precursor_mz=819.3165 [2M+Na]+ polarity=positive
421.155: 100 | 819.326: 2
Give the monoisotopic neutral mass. 398.1642. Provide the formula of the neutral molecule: C22H23FN2O4. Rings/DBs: 12. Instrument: Bruker timsTOF Pro 2. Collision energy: 20 eV. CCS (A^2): 279.4.
